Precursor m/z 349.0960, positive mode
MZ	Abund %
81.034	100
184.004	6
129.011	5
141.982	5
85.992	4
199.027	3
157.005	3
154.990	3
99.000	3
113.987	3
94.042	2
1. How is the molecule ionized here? [M+H]+
2. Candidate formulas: C17H17ClN2O4 (+3.0 ppm), C10H11F3N8O3 (-5.5 ppm), C11H24O8S2 (-7.3 ppm), C10H22FN2O6PS (-9.5 ppm); 109 CHNOPSFCl formulas within 10 ppm
3. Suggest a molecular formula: C17H17ClN2O4
4. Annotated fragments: 199.027 C8H8ClN2O2+, 157.005 C7H6ClO2+, 154.990 C7H4ClO2+, 129.011 C6H6ClO+, 81.034 C5H5O+
5. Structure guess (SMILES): CCOc1c(Cl)cc(-c2noc(CCc3ccco3)n2)cc1OC
6. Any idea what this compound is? 3-(3-chloro-4-ethoxy-5-methoxyphenyl)-5-[2-(furan-2-yl)ethyl]-1,2,4-oxadiazole
7. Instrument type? Bruker timsTOF Pro 2
8. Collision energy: 60 eV
